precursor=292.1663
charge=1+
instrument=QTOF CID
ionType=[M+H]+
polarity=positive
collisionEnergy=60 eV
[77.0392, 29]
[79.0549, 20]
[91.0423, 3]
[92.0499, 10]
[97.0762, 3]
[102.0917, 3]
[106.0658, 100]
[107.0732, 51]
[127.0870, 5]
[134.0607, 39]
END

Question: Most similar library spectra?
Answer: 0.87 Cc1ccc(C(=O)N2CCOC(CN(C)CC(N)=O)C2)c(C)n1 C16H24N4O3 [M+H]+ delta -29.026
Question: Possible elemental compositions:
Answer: C8H21N9OS (+0.2 ppm), C15H21N3O3 (+2.5 ppm), C15H21F4N (-6.8 ppm), C10H21F4N3O2 (+7.0 ppm), C15H24ClF2N (+8.6 ppm); 15 CHNOPSFCl formulas within 10 ppm
Question: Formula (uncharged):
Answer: C15H21N3O3
Question: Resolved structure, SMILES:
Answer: COCCN1CCN(C(=O)Cc2ccc(C)nc2)CC1=O
